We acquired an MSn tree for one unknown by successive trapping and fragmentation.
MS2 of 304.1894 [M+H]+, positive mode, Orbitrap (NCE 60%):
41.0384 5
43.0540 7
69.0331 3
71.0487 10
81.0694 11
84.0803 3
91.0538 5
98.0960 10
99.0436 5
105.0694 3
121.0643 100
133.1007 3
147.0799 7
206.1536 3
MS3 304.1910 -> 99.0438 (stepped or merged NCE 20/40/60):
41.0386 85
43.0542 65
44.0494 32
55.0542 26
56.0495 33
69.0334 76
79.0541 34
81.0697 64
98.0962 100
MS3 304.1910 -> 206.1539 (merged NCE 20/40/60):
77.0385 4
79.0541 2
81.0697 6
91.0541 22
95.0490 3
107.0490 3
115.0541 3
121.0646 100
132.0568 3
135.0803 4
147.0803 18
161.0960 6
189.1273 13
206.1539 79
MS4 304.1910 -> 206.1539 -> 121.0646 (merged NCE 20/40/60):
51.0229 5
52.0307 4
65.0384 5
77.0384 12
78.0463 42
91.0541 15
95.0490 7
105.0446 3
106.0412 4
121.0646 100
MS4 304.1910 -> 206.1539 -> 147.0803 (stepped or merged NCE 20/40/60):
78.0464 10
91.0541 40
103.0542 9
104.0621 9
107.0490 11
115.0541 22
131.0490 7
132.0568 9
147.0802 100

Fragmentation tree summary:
C18H26NO3+ -(C13H19NO)-> C5H7O2+
C18H26NO3+ -(C5H6O2)-> C13H20NO+ -(C5H11N)-> C8H9O+
C18H26NO3+ -(C5H6O2)-> C13H20NO+ -(C3H9N)-> C10H11O+
Formula	C18H25NO3
Smiles	COc1ccc(C2CCCCN(C(=O)C3CCOC3)C2)cc1
